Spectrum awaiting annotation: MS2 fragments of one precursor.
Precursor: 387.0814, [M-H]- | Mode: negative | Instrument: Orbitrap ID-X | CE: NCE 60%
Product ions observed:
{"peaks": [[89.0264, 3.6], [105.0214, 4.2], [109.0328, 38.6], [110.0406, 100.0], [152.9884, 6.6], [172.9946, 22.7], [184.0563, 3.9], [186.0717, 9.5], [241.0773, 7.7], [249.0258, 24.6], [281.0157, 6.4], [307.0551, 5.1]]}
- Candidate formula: C19H17FN2O4S
- Predicted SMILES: CN(Cc1ccco1)C(=O)c1cccc(S(=O)(=O)Nc2ccccc2F)c1
